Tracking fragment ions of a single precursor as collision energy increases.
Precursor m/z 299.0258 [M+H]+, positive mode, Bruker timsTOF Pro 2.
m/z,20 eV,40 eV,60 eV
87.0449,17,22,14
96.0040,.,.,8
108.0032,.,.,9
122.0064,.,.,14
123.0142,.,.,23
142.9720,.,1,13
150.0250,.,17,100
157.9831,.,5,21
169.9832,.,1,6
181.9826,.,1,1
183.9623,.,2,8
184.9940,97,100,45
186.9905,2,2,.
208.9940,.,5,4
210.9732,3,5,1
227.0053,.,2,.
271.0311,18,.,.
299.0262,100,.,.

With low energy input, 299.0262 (C12H12ClN2O3S+) is the prominent product ion; with high energy input, 150.0250 (C7H6N2S+) is.
formula	C12H11ClN2O3S
smiles	O=C(Nc1nc2cc(Cl)ccc2s1)C1COCCO1
